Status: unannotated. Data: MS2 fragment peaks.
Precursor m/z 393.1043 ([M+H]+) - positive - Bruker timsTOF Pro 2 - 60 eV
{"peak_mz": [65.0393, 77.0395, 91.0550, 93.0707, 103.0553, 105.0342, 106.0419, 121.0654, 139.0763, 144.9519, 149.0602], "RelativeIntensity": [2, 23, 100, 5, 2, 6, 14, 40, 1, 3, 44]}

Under [M+H]+, neutral M equals 393.1043 - 1.0073 = 392.0970 Da.
187 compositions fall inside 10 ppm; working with C19H21ClN2O3S (+2.3 ppm; RDBE 10).
Fragment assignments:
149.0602 C9H9O2+, loss of C10H13ClN2OS
121.0654 C8H9O+, loss of C11H13ClN2O2S
105.0342 C7H5O+, loss of C12H17ClN2O2S; benzoyl
93.0707 C7H9+, loss of C12H13ClN2O3S
91.0550 C7H7+, loss of C12H15ClN2O3S
77.0395 C6H5+, loss of C13H17ClN2O3S; phenyl
The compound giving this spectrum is 4-chloro-N-[1-(3-methoxy-4-methylbenzoyl)-3-methylpyrrolidin-3-yl]thiophene-2-carboxamide, C19H21ClN2O3S, SMILES COc1cc(C(=O)N2CCC(C)(NC(=O)c3cc(Cl)cs3)C2)ccc1C.
